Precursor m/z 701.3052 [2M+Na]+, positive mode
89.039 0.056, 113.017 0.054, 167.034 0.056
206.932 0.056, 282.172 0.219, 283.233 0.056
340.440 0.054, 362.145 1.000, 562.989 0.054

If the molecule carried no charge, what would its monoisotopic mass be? 339.1583
Best-fit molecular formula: C19H21N3O3
Formula, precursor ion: C38H42N6NaO6+
Which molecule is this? (2R,6R)-4-(7,8-dihydronaphthalene-2-carbonyl)-2-methyl-6-(5-methyl-1,3,4-oxadiazol-2-yl)morpholine
What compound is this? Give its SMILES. Cc1nnc(C2CN(C(=O)c3ccc4c(c3)CCC=C4)CC(C)O2)o1
Instrument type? Bruker timsTOF Pro 2
CE: 60 eV
CCS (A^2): 257.8
